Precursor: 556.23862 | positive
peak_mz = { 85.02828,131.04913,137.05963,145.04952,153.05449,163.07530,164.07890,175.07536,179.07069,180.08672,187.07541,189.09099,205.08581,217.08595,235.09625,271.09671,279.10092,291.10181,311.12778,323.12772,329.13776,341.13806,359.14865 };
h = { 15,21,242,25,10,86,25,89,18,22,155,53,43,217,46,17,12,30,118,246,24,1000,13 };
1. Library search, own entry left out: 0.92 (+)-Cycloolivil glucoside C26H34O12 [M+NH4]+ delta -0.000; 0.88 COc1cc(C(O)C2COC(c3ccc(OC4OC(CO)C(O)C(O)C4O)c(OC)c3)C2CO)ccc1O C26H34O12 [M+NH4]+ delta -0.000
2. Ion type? [M+NH4]+
3. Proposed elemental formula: C26H34O12
4. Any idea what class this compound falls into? Lignan glycosides
5. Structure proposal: COc1cc(CC2(O)COC(c3ccc(OC4OC(CO)C(O)C(O)C4O)c(OC)c3)C2CO)ccc1O
6. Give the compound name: Olivil 4'-O-beta-D-glucopyranoside
7. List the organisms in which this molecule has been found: Eucommia ulmoides, Cerbera manghas
8. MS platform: Orbitrap ID-X
9. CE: 20% (normalized)
